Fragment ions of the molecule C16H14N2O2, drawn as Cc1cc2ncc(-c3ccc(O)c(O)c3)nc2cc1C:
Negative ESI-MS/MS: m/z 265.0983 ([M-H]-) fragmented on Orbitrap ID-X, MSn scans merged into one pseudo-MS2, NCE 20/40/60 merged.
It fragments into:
265.0974 999 C16H13N2O2-
235.0871 132 C15H11N2O-
219.0923 57 C15H11N2-
264.0895 44
209.1080 27 C14H13N2-
236.0950 26 C15H12N2O-
208.1002 20 C14H12N2-
